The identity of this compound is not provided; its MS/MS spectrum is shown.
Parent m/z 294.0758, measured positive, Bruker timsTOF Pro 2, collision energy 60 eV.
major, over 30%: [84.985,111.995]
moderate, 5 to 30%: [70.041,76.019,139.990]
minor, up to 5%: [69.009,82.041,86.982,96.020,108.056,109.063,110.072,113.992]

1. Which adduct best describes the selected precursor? [M+H]+
2. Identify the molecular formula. C12H12ClN5O2
3. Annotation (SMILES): O=C(NC1CCOC1c1ncn[nH]1)c1ccncc1Cl
